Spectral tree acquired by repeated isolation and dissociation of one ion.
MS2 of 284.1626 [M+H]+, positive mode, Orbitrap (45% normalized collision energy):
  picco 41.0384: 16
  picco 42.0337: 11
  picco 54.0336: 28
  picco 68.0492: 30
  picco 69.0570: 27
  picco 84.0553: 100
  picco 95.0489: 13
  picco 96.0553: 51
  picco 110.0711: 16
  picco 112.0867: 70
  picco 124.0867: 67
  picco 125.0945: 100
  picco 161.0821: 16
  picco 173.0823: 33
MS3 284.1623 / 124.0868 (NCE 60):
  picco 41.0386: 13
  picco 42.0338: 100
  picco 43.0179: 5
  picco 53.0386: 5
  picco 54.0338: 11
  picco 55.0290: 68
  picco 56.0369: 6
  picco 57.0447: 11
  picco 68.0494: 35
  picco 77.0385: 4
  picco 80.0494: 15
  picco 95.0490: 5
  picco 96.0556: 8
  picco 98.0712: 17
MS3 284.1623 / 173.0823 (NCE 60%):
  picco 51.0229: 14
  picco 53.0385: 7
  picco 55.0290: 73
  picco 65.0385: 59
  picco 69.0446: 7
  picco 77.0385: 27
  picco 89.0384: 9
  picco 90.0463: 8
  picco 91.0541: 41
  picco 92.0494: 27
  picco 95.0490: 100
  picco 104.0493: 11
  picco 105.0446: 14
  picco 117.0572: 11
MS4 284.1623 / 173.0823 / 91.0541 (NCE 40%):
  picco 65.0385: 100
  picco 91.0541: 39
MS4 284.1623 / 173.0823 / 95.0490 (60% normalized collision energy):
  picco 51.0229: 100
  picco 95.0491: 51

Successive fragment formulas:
C14H18N7+, minus C8H8N4 gives C6H10N3+
C14H18N7+, minus C5H9N3 gives C9H9N4+
{"formula": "C14H17N7", "smiles": "CCn1nnc(C)c1CNc1cnn(-c2ccccc2)n1"}
